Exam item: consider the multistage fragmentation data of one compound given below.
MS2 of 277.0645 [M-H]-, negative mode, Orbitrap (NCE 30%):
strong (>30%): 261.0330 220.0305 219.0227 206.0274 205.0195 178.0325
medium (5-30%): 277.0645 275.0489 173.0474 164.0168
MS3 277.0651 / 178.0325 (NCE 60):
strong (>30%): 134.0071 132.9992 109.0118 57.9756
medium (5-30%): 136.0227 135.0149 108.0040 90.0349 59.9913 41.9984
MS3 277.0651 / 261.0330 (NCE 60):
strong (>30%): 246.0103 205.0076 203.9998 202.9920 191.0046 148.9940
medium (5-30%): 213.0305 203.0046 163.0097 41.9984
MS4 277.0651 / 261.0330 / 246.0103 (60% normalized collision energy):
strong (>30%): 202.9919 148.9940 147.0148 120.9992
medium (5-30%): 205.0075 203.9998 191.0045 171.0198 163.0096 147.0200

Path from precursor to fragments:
C13H13N2O3S-, minus C4H5NO2 gives C9H8NOS-
C13H13N2O3S-, minus CH4 gives C12H9N2O3S-, minus CH3 gives C11H6N2O3S-
Formula	C13H14N2O3S
Smiles	O=C1CSc2ccc(C(=O)N3CC(C)(O)C3)cc2N1
